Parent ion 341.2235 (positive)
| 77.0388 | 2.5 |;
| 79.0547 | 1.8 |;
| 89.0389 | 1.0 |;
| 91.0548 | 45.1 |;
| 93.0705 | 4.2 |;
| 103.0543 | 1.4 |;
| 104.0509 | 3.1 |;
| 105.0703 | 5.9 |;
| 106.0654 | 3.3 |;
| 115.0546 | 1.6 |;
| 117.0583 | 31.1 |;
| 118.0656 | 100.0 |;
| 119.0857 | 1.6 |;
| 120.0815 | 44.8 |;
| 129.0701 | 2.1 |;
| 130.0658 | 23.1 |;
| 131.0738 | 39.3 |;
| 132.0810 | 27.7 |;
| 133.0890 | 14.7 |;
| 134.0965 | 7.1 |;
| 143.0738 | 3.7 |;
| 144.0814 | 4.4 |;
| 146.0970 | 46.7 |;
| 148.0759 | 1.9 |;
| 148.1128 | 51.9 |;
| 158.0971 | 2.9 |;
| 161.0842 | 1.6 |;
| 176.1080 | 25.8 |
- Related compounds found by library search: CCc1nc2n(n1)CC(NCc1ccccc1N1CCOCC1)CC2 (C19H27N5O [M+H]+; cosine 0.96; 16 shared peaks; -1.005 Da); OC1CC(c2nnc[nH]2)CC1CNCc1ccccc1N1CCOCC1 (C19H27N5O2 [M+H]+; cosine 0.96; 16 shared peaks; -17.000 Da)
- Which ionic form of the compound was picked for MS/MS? [M+H]+
- Top-ranked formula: C21H28N2O2
- Annotate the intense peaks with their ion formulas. 148.1128 C10H14N+; 146.0970 C10H12N+; 120.0815 C8H10N+; 118.0656 C8H8N+; 91.0548 C7H7+
- Which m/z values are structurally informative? 91.0548 = benzyl/tropylium
- Please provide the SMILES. CCOC(CNCc1ccccc1N1CCOCC1)c1ccccc1
- Instrument: Bruker timsTOF Pro 2
- Energy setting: 60 eV
- CCS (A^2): 181.5
